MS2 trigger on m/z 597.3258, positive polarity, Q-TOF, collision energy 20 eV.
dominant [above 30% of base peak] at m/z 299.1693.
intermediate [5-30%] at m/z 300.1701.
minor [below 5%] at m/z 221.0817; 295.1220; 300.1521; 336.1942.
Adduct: [2M+H]+
Formula: C14H20F2N4O
Smiles: CC(F)(F)CC(=O)N1CCCC(c2nnc3n2CCC3)C1
Name: 3,3-difluoro-1-(3-{5H,6H,7H-pyrrolo[2,1-c][1,2,4]triazol-3-yl}piperidin-1-yl)butan-1-one
